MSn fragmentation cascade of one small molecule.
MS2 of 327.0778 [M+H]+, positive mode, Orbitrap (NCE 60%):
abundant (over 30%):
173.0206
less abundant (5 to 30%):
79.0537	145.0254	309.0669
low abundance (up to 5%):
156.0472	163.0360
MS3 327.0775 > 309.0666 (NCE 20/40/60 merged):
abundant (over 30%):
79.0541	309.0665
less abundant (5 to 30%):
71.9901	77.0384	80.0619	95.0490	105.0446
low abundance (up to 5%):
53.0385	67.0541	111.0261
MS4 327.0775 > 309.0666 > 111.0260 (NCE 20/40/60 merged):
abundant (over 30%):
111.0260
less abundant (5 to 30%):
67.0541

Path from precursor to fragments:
C15H14F3N2OS+ -(H2O)-> C15H12F3N2S+
Formula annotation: C15H13F3N2OS
Compound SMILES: O=C(Nc1nc2c(s1)CCCC2)c1cccc(C(F)(F)F)c1
